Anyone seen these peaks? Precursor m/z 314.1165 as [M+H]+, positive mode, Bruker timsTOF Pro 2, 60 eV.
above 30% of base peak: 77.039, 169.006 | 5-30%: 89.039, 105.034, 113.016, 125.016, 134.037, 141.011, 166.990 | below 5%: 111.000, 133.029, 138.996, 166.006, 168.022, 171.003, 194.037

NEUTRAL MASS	313.1081
FORMULA	C15H20ClNO4
RDBE	6
SMILES	C1CN(Cc2c(Cl)cccc2C(=O)O)CC(C)(COC)O1
